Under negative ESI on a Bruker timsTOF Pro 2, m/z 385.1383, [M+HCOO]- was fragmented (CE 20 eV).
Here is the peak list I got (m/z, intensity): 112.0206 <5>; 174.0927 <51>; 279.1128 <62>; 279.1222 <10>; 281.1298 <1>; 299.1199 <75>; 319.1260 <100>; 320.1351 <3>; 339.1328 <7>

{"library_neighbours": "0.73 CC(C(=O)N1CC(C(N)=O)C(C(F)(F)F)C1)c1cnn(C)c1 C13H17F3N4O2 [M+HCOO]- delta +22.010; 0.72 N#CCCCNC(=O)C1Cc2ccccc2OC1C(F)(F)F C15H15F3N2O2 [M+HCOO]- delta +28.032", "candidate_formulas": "C9H21ClF4N6O (-0.2 ppm), C17H19F3N2O2 (+0.7 ppm), C7H17F5N8O2 (+1.9 ppm), C14H20N4O6 (+5.3 ppm), C11H21F5N2O4 (-6.0 ppm); 62 CHNOPSFCl formulas within 10 ppm", "formula": "C17H19F3N2O2", "groups": "amide; benzene ring; pyrrolidine; trifluoromethyl", "smiles": "Cc1ccccc1C1(C(=O)N2CC(C(N)=O)C(C(F)(F)F)C2)CC1"}
